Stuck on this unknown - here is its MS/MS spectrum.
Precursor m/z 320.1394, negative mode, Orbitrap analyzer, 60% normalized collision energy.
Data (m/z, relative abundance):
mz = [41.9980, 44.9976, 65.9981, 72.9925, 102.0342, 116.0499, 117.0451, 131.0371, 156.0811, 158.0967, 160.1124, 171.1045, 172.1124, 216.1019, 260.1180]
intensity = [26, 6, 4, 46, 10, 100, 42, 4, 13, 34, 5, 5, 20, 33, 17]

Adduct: [M-H]-
Which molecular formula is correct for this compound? C19H19N3O2
Groups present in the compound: amide; benzene ring; pyridine
2D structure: CC(C)(C)c1ccc(C(=O)Nc2cc(-c3ccccn3)no2)cc1
Which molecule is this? 4-TERT-BUTYL-N-[3-(PYRIDIN-2-YL)-1,2-OXAZOL-5-YL]BENZAMIDE
